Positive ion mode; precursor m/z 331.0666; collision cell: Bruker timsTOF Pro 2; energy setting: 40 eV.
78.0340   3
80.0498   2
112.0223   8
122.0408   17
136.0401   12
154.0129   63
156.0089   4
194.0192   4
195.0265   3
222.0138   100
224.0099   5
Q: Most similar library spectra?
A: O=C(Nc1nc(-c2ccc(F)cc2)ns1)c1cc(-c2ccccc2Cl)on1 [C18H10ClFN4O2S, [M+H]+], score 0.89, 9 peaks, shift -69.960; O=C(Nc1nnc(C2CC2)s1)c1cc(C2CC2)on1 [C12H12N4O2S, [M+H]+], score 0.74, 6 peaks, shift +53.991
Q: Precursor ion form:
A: [M+H]+
Q: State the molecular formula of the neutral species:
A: C15H11FN4O2S
Q: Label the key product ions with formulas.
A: 222.0138 C9H5FN3OS+, 194.0192 C8H5FN3S+, 136.0401 C7H6NO2+
Q: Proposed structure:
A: O=C(Nc1nc(-c2ccc(F)cc2)ns1)c1cc(C2CC2)on1
